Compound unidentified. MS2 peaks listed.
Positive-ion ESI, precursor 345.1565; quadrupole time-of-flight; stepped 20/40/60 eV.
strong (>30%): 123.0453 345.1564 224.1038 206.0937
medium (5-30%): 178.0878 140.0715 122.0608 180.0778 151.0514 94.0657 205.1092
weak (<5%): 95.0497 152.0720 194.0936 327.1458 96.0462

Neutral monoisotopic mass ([M+H]+): 345.1565 - 1.0073 = 344.1492 Da
60 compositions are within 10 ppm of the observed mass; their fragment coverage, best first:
C10H20N10O2S +0.2 ppm, 100%
C14H21FN4O5 -1.1 ppm, 100%
C17H20N4O4 +2.2 ppm, 100%
C15H25N2O5P -2.6 ppm, 100%
Result: C17H20N4O4 (+2.2 ppm, RDBE 10). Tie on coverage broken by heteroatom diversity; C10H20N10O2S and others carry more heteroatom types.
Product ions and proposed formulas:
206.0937 C10H12N3O2+, loss of C7H9NO2
205.1092 C10H13N4O+, loss of C7H8O3
180.0778 C8H10N3O2+, loss of C9H11NO2
178.0878 C10H12NO2+, loss of C7H9N3O2
151.0514 C7H7N2O2+, loss of C10H14N2O2
140.0715 C7H10NO2+, loss of C10H11N3O2
123.0453 C7H7O2+, loss of C10H14N4O2
122.0608 C7H8NO+, loss of C10H13N3O3
94.0657 C6H8N+, loss of C11H13N3O4
Verdict: CCc1ccoc1C(=O)N1CC(N2CC(c3nc(C)no3)CC2=O)C1 (formula C17H20N4O4).
